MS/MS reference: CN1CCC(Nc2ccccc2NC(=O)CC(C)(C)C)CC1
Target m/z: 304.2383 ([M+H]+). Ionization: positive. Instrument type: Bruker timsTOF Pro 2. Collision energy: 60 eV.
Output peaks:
70.065:247 80.049:23 82.065:59 83.073:114 96.081:143 98.097:999 109.077:38 135.092:23
CCS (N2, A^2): 173.9
